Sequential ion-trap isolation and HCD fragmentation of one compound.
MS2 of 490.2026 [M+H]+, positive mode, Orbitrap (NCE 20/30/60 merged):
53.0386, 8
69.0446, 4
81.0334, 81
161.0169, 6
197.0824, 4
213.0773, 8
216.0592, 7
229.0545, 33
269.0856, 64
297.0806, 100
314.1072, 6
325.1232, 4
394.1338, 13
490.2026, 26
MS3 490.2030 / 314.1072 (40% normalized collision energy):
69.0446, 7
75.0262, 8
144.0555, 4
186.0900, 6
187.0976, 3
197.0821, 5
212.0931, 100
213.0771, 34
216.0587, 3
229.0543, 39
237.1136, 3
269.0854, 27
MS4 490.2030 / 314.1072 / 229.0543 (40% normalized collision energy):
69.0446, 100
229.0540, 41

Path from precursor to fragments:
C25H28N7O2S+, minus C10H12N2O gives C15H16N5OS+, minus C4H7NO gives C11H9N4S+
{"formula": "C25H27N7O2S", "smiles": "CCC(Sc1nc2ccccc2c2nc(CCn3nc(C)cc3C)nn12)C(=O)NCc1ccco1"}
